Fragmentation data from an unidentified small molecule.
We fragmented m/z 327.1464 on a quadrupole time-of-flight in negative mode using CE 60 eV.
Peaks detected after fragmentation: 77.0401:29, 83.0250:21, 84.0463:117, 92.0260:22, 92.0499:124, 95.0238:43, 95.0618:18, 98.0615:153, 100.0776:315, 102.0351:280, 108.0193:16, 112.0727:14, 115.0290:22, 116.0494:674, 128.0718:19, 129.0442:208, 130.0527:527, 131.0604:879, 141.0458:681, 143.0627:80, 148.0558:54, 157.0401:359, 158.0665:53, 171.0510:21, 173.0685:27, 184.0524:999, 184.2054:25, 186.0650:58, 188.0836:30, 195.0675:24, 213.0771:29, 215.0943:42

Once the [M-H]- adduct is accounted for, M = 327.1464 + 1.0073 = 328.1537 Da.
Exam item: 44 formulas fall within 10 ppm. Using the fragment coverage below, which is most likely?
C17H20N4O3 +0.4 ppm, 96%
C15H25N2O4P -4.6 ppm, 79%
C10H17FN10O2 +5.1 ppm, 79%
C15H17FN8 -7.1 ppm, 87%
C13H16N10O +8.6 ppm, 83%
A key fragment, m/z 100.0776, matches C5H10NO- derived from C17H20N4O3 and has no counterpart in C15H17FN8.
Formula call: C17H20N4O3 | +0.4 ppm | RDBE 10
Candidate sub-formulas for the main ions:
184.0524 C10H6N3O-, loss of C7H13NO2
143.0627 C9H7N2-, loss of C8H12N2O3
141.0458 C9H5N2-, loss of C8H14N2O3
130.0527 C5H8NO3-, loss of C12H11N3
100.0776 C5H10NO-, loss of C12H9N3O2
98.0615 C5H8NO-, loss of C12H11N3O2
95.0238 C4H3N2O-, loss of C13H16N2O2
92.0499 C6H6N-, loss of C11H13N3O3
84.0463 C4H6NO-, loss of C13H13N3O2
Fragment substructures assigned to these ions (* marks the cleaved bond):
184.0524 *C(=O)Nc1cnn(-c2ccccc2)c1
143.0627 *c1cnn(-c2ccccc2)c1
141.0458 *c1cnn(-c2ccccc2)c1
What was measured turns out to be O=C(CN1CCCCC(O)C1=O)Nc1cnn(-c2ccccc2)c1, i.e. C17H20N4O3.
